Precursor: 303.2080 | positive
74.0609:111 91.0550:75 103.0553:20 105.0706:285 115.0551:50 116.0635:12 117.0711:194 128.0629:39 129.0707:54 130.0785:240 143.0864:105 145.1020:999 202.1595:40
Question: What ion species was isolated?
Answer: [M+H]+
Question: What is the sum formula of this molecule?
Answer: C18H26N2O2
Question: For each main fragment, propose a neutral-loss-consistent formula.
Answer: 145.1020 C11H13+; 130.0785 C10H10+; 117.0711 C9H9+; 105.0706 C8H9+; 74.0609 C3H8NO+
Question: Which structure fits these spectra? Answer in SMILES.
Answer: COCC(N)C(=O)N(C1CC1)C1CC(c2ccccc2C)C1
Question: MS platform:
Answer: Bruker timsTOF Pro 2
Question: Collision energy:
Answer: 40 eV
